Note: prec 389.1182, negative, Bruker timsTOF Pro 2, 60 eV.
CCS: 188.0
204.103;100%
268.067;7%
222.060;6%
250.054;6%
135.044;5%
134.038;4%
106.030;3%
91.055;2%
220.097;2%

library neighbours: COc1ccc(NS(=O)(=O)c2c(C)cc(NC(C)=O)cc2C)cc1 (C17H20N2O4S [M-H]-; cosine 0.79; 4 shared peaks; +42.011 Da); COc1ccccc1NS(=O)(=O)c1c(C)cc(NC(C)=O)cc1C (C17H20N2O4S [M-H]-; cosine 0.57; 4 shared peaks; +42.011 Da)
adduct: [M-H]-
candidate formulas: C19H22N2O5S (+1.4 ppm), C13H25Cl2FN4O4 (+4.6 ppm), C15H23F4O5P (+9.1 ppm); 149 CHNOPSFCl formulas within 10 ppm
formula: C19H22N2O5S
precursor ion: C19H21N2O5S-
smiles: COc1ccc(NS(=O)(=O)c2cc(C(=O)N3CCOCC3)ccc2C)cc1
